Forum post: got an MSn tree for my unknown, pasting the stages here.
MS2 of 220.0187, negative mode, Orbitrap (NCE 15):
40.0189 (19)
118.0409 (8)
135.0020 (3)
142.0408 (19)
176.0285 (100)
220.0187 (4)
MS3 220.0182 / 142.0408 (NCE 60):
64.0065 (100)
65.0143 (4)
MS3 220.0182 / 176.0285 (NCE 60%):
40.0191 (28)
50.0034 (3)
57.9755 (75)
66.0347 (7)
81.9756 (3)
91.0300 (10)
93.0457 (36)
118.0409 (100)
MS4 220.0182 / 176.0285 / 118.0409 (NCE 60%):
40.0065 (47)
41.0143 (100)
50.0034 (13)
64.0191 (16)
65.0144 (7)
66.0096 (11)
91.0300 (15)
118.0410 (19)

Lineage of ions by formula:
C9H6N3O2S-, minus CO2 gives C8H6N3S-, minus C2H2S gives C6H4N3-
What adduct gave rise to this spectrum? [M-H]-. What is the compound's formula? C9H7N3O2S. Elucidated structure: O=C(O)c1csc(Nc2ccccn2)n1.
